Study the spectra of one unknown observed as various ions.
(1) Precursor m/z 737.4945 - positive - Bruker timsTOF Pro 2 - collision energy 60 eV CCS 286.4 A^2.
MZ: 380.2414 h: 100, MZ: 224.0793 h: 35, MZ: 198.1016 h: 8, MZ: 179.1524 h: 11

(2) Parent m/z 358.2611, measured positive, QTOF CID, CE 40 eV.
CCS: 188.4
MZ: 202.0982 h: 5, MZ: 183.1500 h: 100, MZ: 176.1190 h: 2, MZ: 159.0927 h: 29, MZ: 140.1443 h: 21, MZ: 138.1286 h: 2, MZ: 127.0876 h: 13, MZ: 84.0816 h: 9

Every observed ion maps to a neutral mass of 357.2526 from 737.4945 as [2M+Na]+; 357.2538 from 358.2611 as [M+H]+.
Molecular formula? C20H31N5O. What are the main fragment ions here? from the [M+H]+ precursor, 183.1500 C10H19N2O+; 159.0927 C10H11N2+; 140.1443 C9H18N+; 127.0876 C6H11N2O+; 84.0816 C5H10N+. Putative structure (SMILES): CC(C)CN1CCC(NC(=O)NCCc2nn(C)c3ccccc23)CC1.
